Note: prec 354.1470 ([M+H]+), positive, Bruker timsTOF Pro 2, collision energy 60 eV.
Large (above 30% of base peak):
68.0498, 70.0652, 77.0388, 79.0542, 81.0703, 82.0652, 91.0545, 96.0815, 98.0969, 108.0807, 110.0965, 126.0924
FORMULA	C18H24ClNO4
SMILES	O=C(O)c1ccc(OCCN2CCC(C3CCOCC3)C2)c(Cl)c1
